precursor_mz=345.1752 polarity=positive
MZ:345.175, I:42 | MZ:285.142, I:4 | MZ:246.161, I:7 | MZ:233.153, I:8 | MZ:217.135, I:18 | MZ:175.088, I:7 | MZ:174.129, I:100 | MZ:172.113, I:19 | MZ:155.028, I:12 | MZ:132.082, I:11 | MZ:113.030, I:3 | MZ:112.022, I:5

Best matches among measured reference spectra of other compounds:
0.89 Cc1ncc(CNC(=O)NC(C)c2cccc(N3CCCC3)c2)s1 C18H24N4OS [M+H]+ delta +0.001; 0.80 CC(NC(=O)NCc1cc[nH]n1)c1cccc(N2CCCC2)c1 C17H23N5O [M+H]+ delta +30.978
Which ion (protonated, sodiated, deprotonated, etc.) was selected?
[M+H]+
Formula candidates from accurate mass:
C19H30Cl2O (+1.6 ppm), C18H24N4OS (+2.4 ppm), C17H28O5S (+6.3 ppm), C10H23ClF2N8O (+8.1 ppm); 49 CHNOPSFCl formulas within 10 ppm
Neutral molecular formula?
C18H24N4OS
Unsaturation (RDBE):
9
Suggested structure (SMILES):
Cc1ncsc1CNC(=O)NC(C)c1cccc(N2CCCC2)c1
Which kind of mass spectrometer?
Bruker timsTOF Pro 2
Energy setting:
20/40/60 eV combined
Collision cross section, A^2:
173.4
